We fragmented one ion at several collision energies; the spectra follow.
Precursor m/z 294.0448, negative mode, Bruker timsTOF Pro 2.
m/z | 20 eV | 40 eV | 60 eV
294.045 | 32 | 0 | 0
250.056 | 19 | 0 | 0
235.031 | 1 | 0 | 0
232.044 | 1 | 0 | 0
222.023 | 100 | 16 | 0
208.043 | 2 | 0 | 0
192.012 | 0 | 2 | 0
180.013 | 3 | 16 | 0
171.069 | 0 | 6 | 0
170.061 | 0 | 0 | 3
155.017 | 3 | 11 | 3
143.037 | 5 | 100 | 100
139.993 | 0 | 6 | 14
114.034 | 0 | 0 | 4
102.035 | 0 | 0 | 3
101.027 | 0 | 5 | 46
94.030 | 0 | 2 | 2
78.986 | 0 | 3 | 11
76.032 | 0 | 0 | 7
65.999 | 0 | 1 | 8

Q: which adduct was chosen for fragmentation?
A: [M-H]-
Q: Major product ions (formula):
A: 250.056 C12H12NO3S-, 222.023 C10H8NO3S-, 180.013 C8H6NO2S-, 155.017 C7H7O2S-, 139.993 C6H4O2S-, 78.986 CH3O2S-
Q: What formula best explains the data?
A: C13H13NO5S
Q: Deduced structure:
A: c1(-c2cnc(CCC(=O)O)o2)ccc(S(C)(=O)=O)cc1
